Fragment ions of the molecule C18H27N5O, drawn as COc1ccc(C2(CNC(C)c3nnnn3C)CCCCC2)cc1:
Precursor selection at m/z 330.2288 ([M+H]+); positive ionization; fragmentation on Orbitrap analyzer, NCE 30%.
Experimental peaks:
44.0494 [0.21] <C2H6N+>, 121.0647 [1.00] <C8H9O+>, 135.0805 [0.03] <C9H11O+>, 203.1433 [0.15] <C14H19O+>, 246.1855 [0.13] <C16H24NO+>
